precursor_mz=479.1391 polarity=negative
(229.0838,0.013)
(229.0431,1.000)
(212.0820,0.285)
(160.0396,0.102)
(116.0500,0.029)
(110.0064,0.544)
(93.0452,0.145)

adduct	[M+HCOO]-
candidate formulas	C15H32ClN2O6PS (+0.4 ppm), C23H22N4O3S (-0.8 ppm), C18H22F4N4O2S (+2.2 ppm), C22H26O7S (+2.2 ppm), C21H29Cl2FO4 (-4.1 ppm); 110 CHNOPSFCl formulas within 5 ppm
formula	C23H22N4O3S
smiles	O=C(CNC(=O)c1ccccc1)NCCSc1ccc(C(=O)Nc2ccccc2)cn1
name	N-PHENYL-6-({2-[2-(PHENYLFORMAMIDO)ACETAMIDO]ETHYL}SULFANYL)PYRIDINE-3-CARBOXAMIDE
instrument	Orbitrap ID-X
collision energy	NCE 60%
